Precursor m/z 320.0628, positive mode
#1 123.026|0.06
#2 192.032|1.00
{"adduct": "[M+H]+", "candidate_formulas": "C11H17Cl2F2NO3 (+0.5 ppm), C15H14ClN3OS (+2.9 ppm), C13H5N9O2 (-3.4 ppm), C13H7F6N3 (+3.5 ppm), C8H16F2N3O4PS (-3.8 ppm); 38 CHNOPSFCl formulas within 5 ppm", "formula": "C15H14ClN3OS", "fragments": "192.032 C9H7ClN3+, 123.026 C7H7S+", "smiles": "OC(CCNc1ncnc2ccc(Cl)cc12)c1ccsc1", "instrument": "Orbitrap ID-X", "collision_energy": "NCE 30"}
